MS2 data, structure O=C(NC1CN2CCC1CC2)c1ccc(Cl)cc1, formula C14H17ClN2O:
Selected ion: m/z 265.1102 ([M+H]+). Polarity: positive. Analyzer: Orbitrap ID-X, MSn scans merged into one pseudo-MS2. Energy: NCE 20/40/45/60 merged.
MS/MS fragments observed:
# above 30% of base peak
75.0229 [C6H3+], 110.0964 [C7H12N+], 138.9945 [C7H4ClO+], 265.1106 [C14H18ClN2O+]
# 5-30%
55.0542 [C4H7+], 56.0494 [C3H6N+], 68.0493 [C4H6N+], 80.0495 [C5H6N+], 81.0698 [C6H9+], 82.0650 [C5H8N+], 110.9996 [C6H4Cl+], 129.0102, 139.0058
